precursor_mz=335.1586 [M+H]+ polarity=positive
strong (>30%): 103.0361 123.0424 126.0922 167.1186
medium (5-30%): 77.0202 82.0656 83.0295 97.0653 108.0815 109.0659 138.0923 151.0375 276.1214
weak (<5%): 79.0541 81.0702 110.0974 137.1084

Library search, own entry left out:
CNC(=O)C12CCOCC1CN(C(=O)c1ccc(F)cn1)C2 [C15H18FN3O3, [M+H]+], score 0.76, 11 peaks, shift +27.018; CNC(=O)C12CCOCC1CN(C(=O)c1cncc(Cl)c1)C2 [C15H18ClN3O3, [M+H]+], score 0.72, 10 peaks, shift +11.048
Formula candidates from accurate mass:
C15H21F3N2O3 (+2.7 ppm), C12H22N4O7 (+7.4 ppm), C15H27O6P (-9.6 ppm); 52 CHNOPSFCl formulas within 10 ppm
Empirical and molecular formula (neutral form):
C15H21F3N2O3
Annotate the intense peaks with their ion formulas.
276.1214 C13H17F3NO2+, 151.0375 C6H6F3O+, 126.0922 C7H12NO+, 123.0424 C5H6F3+, 103.0361 C5H5F2+
Identify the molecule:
(3aR,7aR)-N-methyl-2-[1-(trifluoromethyl)cyclobutanecarbonyl]-octahydropyrano[3,4-c]pyrrole-7a-carboxamide
SMILES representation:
CNC(=O)C12CCOCC1CN(C(=O)C1(C(F)(F)F)CCC1)C2
Instrument:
Bruker timsTOF Pro 2
Energy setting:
40 eV
CCS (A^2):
167.2
